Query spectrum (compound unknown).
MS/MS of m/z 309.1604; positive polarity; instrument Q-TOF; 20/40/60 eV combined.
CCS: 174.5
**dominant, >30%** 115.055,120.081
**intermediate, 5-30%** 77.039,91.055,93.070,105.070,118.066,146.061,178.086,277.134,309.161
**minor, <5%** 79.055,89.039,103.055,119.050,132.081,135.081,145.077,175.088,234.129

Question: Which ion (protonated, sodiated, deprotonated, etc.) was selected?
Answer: [M+H]+
Question: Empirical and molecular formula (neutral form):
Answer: C19H20N2O2
Question: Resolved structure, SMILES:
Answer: O=C(NCC#Cc1ccccc1)NCc1ccccc1COC
